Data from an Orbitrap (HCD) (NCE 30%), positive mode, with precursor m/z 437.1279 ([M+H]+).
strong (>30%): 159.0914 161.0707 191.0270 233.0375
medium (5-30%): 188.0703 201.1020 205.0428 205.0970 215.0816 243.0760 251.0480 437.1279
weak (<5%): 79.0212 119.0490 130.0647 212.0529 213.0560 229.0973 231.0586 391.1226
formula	C22H20N4O4S
smiles	O=C(CCSc1nc(=O)c2ccccc2[nH]1)NC(Cc1c[nH]c2ccccc12)C(=O)O
